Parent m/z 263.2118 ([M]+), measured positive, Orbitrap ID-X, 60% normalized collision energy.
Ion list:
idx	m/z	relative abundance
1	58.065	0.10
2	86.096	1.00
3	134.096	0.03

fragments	86.096 C5H12N+
formula	C16H27N2O+
smiles	CC[N+](CC)(CC)CC(=O)Nc1c(C)cccc1C
